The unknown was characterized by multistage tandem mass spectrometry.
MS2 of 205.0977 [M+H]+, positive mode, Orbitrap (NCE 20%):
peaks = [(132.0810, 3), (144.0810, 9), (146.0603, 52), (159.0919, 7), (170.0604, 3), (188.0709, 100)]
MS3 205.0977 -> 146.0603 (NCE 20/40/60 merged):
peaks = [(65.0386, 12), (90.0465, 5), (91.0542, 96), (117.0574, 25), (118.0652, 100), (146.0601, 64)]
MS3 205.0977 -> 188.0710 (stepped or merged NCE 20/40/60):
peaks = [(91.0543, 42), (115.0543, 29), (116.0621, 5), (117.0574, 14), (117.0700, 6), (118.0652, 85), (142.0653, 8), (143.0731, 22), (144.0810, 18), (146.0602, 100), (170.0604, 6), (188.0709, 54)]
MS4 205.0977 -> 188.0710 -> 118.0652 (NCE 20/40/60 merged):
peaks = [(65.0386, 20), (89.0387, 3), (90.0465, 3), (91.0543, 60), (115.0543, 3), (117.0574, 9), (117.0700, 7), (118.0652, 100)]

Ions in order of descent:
C11H13N2O2+ -(C2H5NO)-> C9H8NO+
C11H13N2O2+ -(H3N)-> C11H10NO2+ -(C3H2O2)-> C8H8N+
FORMULA	C11H12N2O2
CLASS	Indoles and derivatives / Indolyl carboxylic acids and derivatives
SMILES	NC(Cc1c[nH]c2ccccc12)C(=O)O
NAME	tryptophan
